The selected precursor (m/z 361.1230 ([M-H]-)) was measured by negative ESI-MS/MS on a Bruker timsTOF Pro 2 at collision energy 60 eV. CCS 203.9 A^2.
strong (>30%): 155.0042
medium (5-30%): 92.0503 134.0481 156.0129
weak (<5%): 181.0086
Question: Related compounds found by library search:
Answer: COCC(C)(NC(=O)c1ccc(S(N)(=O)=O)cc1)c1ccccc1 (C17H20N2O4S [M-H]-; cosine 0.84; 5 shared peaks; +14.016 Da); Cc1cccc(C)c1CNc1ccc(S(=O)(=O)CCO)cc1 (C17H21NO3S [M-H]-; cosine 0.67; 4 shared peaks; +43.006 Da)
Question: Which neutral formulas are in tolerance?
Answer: C18H22N2O4S (+0.7 ppm), C14H25ClF2O6 (-1.4 ppm), C11H27N2O7PS (+7.2 ppm); 102 CHNOPSFCl formulas within 10 ppm
Question: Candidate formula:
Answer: C18H22N2O4S
Question: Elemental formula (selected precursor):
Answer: C18H21N2O4S-
Question: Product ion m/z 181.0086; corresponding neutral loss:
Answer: C11H16O2
Question: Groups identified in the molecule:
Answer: amide, sulfonamide, benzene ring
Question: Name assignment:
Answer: N-[(2-methyl-4-propoxyphenyl)methyl]-4-sulfamoylbenzamide
Question: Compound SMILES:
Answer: CCCOc1ccc(CNC(=O)c2ccc(S(N)(=O)=O)cc2)c(C)c1
